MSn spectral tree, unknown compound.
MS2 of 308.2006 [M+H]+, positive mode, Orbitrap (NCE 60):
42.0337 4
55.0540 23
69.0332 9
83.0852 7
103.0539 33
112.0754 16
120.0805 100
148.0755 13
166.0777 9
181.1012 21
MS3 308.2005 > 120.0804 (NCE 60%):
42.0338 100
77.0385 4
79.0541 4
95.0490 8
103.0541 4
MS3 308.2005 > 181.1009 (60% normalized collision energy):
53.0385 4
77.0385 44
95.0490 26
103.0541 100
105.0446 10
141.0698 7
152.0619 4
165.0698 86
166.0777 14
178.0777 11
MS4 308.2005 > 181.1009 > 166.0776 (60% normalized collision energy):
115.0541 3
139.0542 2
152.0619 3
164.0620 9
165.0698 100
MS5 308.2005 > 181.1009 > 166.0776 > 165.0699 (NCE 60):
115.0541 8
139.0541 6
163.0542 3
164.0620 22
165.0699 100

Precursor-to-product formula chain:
C21H26NO+ -(C13H16O)-> C8H10N+
C21H26NO+ -(C7H13NO)-> C14H13+ -(CH3)-> C13H10+ -(H)-> C13H9+
{"formula": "C21H25NO", "smiles": "N(C(=O)C(C)(c1ccccc1)c1ccccc1)C1CCCCC1"}
